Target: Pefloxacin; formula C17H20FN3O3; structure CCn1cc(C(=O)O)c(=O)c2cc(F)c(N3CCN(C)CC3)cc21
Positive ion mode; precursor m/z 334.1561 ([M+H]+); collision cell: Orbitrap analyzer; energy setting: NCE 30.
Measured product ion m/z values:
≤ 5 %:
270.161
5–30 %:
58.065; 219.093; 288.152; 334.156
> 30 %:
233.109; 290.167
